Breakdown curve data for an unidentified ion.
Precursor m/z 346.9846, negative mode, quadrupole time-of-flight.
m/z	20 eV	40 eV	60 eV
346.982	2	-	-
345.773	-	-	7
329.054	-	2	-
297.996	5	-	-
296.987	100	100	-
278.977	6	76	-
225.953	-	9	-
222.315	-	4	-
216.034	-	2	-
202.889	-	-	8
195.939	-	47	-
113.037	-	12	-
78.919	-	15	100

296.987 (C11H10BrN2O3-) dominates at low energy and 78.919 (Br-) at high energy.
Adduct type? [M-H]-. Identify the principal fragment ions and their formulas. 296.987 C11H10BrN2O3-, 278.977 C11H8BrN2O2-, 195.939 C7H3BrNO-, 78.919 Br-. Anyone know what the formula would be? C12H11BrF2N2O3. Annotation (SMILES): NC(=O)C1(NC(=O)c2ccc(Br)cc2OC(F)F)CC1. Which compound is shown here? 4-bromo-N-(1-carbamoylcyclopropyl)-2-(difluoromethoxy)benzamide.
